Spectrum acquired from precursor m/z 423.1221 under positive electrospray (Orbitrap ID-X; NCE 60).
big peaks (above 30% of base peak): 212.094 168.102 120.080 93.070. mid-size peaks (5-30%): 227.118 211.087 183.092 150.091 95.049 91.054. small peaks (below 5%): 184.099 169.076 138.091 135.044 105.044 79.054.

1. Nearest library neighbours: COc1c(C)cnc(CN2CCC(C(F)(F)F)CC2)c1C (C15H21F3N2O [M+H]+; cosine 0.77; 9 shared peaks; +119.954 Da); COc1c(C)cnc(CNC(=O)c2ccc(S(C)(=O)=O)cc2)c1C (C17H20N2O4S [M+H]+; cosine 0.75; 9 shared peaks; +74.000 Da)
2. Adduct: [M+H]+
3. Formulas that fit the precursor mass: C22H19ClN4O3 (+0.6 ppm), C11H26N4O9S2 (+1.7 ppm), C16H23FN2O8S (-2.6 ppm), C18H17F3N6OS (+2.7 ppm), C13H23F4N4O3PS (-3.9 ppm); 120 CHNOPSFCl formulas within 5 ppm
4. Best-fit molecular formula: C22H19ClN4O3
5. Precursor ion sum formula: C22H20ClN4O3+
6. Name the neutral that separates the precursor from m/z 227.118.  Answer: C8H5ClN2O2
7. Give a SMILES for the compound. c1ccc(Cl)c(-c2noc(-c3cccn(Cc4ncc(C)c(OC)c4C)c3=O)n2)c1
